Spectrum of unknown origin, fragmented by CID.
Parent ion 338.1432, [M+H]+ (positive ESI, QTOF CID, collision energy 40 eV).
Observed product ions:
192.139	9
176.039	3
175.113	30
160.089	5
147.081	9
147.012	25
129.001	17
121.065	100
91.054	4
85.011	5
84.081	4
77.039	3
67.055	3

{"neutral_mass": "337.1348", "diagnostic_ions": "121.065 = methoxybenzyl; 91.054 = benzyl/tropylium", "formula": "C17H23NO4S", "rdbe": "7", "smiles": "COc1ccc(CC2CCCN2C(=O)C2CCS(=O)(=O)C2)cc1"}
